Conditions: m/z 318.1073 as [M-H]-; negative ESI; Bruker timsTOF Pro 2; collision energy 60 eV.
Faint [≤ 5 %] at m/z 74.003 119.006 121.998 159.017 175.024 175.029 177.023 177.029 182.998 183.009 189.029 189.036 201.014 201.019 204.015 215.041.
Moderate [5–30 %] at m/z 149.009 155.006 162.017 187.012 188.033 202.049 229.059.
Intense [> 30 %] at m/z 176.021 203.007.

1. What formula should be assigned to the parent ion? C13H15F3N3O3-
2. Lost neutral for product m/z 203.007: C6H13NO
3. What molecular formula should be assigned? C13H16F3N3O3
4. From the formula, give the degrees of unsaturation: 6
5. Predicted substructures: methoxy, urea, pyridine, morpholine, trifluoromethyl
6. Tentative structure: COc1cc(C(F)(F)F)ncc1NC(=O)N1CCOCC1C
